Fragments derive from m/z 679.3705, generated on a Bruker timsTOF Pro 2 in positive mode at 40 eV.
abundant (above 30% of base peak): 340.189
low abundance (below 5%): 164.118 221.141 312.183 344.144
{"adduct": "[2M+H]+", "formula": "C17H21N7O", "rdbe": "11", "smiles": "CC(NC(=O)Cn1nnc2ccccc21)c1nnc2n1CCCCC2"}
